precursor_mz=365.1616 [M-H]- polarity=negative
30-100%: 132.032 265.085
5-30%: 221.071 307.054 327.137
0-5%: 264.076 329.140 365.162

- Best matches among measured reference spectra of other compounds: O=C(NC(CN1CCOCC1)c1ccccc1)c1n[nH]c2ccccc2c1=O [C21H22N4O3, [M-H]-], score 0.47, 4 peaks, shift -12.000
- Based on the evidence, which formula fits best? C20H22N4O3
- Precursor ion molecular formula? C20H21N4O3-
- Interpreted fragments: 264.076 C15H10N3O2-, 132.032 C7H4N2O-
- Instrument: Orbitrap ID-X
- CE: NCE 20%
